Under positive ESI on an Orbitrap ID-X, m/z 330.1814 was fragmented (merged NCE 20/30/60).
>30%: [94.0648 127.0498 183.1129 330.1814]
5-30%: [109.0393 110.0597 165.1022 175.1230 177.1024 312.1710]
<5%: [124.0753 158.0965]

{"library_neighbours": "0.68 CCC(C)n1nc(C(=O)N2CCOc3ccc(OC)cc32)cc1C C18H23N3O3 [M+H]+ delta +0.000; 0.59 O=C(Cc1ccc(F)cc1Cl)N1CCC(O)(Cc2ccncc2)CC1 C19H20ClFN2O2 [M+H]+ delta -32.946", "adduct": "[M+H]+", "formula": "C18H23N3O3", "fragments": "183.1129 C9H15N2O2+, 109.0393 C5H5N2O+, 94.0648 C6H8N+", "rdbe": "9", "smiles": "Cc1noc(C)c1CC(=O)N1CCC(O)(Cc2ccncc2)CC1"}
